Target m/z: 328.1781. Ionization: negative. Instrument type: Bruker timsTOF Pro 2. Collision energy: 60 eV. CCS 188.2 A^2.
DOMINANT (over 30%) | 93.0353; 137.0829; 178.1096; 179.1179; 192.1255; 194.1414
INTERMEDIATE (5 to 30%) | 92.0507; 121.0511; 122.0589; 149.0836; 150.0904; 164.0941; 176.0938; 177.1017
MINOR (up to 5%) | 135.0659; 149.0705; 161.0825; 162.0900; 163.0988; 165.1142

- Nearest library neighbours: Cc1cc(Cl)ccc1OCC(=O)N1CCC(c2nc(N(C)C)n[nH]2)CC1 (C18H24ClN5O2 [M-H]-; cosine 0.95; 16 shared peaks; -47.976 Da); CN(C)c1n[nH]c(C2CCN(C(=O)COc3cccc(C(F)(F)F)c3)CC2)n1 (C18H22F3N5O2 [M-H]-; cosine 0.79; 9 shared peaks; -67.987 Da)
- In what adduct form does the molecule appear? [M-H]-
- Theoretical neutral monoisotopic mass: 329.1852
- Formula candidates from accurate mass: C17H23N5O2 (+0.6 ppm), C11H29Cl2N7 (-2.3 ppm), C15H28N3O3P (-4.4 ppm), C13H29ClFN3O3 (-8.4 ppm); 26 CHNOPSFCl formulas within 10 ppm
- Based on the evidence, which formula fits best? C17H23N5O2
- Putative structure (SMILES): C1(c2nc(N(C)C)n[nH]2)CCN(C(=O)COc2ccccc2)CC1
- Can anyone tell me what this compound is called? 1-{4-[3-(dimethylamino)-1H-1,2,4-triazol-5-yl]piperidin-1-yl}-2-phenoxyethan-1-one
